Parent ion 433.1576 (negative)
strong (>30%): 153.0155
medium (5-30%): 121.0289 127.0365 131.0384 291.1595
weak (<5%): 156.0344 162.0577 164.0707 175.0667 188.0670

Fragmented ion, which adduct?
[M+HCOO]-
Deduce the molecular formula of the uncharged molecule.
C21H22F2N2O3
Assign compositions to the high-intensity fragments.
153.0155 C8H3F2O-; 127.0365 C7H5F2-
Can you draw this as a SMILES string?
COc1cc(C(=O)N2CCN(C(=O)Cc3ccc(F)c(F)c3)CC2)ccc1C
Compound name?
2-(3,4-difluorophenyl)-1-[4-(3-methoxy-4-methylbenzoyl)piperazin-1-yl]ethan-1-one
MS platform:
Bruker timsTOF Pro 2
Energy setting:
60 eV
CCS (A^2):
202.3
